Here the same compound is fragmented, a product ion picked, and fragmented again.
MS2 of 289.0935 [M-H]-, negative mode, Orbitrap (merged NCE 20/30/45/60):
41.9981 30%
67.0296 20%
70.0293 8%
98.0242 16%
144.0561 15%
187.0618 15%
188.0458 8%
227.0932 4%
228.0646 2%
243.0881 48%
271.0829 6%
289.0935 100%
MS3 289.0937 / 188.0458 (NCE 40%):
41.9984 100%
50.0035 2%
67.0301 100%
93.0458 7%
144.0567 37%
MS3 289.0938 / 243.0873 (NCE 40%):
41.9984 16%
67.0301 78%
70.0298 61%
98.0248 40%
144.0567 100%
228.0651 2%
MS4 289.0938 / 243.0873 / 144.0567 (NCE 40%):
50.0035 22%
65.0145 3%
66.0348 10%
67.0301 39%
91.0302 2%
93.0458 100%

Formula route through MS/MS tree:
C13H13N4O4-, minus CH2O2 gives C12H11N4O2-, minus C4H5NO2 gives C8H6N3-
- Which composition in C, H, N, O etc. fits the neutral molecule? C13H14N4O4
- Resolved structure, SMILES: CC(O)(CNC(=O)c1ccc(-n2ccnc2)nc1)C(=O)O
